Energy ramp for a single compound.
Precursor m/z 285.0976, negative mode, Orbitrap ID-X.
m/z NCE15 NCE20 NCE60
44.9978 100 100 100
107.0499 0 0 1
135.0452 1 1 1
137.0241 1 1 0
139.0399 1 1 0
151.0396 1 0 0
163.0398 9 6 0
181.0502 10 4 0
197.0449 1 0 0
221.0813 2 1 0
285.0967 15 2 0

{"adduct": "[M+HCOO]-", "formula": "C12H16O5", "class": "Organooxygen compounds / Carbonyl compounds", "smiles": "CC(C)(O)C1OC1C1=CC(=O)C2(C)OC2C1O", "name": "Acremine I", "reported_from": "Acremonium byssoides"}
